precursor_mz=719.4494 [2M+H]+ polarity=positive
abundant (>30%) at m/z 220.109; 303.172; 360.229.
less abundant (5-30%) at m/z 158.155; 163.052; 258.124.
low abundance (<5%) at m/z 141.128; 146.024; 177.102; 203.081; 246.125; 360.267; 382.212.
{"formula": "C20H29N3O3", "fragments": "360.229 C20H30N3O3+; 303.172 C17H23N2O3+; 220.109 C11H14N3O2+; 163.052 C8H7N2O2+; 158.155 C9H20NO+", "smiles": "CC(C)CC1CC(NC(=O)Nc2cccc(C(=O)NC3CC3)c2)CCO1", "instrument": "Bruker timsTOF Pro 2", "collision_energy": "40 eV", "ccs": "273.5"}
